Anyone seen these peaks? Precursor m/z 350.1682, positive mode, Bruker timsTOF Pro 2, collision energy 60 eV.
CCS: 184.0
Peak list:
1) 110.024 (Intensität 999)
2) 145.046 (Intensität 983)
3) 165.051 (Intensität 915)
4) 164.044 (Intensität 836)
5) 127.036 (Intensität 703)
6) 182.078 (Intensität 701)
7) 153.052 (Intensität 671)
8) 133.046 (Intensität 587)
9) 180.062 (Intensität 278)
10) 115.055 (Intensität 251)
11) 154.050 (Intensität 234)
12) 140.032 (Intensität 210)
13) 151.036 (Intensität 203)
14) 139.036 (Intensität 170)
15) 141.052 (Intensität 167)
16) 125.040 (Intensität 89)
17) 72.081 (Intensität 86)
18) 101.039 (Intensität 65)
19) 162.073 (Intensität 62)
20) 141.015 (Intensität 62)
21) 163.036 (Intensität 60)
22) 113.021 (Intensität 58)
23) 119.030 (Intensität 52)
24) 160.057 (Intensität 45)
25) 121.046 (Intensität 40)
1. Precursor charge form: [M+H]+
2. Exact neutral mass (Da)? 349.1602
3. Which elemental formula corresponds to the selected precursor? C18H22F2N3O2+
4. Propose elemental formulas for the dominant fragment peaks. 165.051 C10H7F2+; 127.036 C7H5F2+; 110.024 C5H4NO2+
5. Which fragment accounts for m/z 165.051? C10H7F2+
6. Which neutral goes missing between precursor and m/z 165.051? C8H15N3O2
7. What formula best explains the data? C18H21F2N3O2
8. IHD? 9
9. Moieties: amide, tertiary amine, benzene ring, pyrrolidine, aryl fluoride
10. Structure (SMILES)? Cc1cc(C(=O)NC2CCN(C(C)C)C2c2ccc(F)c(F)c2)no1
